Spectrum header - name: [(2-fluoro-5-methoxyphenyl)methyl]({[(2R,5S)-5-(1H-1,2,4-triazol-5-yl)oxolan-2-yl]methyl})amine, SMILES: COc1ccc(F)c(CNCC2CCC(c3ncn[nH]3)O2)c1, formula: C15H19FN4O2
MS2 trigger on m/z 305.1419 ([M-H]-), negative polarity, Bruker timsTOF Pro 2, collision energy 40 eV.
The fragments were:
tall (30-100%): 108.0571 [C5H6N3-] | medium (5-30%): 82.0423,124.0329,305.1427 [C15H18FN4O2-]
Ion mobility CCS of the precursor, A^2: 178.8
